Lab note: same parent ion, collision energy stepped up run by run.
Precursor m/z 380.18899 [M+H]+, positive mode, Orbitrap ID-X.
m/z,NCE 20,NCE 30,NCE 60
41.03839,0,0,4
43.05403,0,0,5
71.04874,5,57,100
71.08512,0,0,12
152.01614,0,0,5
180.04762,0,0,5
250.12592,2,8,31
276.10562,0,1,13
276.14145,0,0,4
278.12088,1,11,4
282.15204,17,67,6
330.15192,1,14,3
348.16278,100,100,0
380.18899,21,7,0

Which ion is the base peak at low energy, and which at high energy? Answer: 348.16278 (C19H26NO3S+) and 71.04874 (C4H7O+), respectively.
1. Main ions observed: 348.16278 C19H26NO3S+, 330.15192 C19H24NO2S+, 282.15204 C15H24NO2S+, 278.12088 C15H20NO2S+, 276.10562 C15H18NO2S+, 250.12592 C14H20NOS+, 71.08512 C5H11+, 71.04874 C4H7O+
2. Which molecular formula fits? C20H29NO4S
3. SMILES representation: CCC(C)(C)C1CCc2c(sc(NC(=O)C3CCCO3)c2C(=O)OC)C1
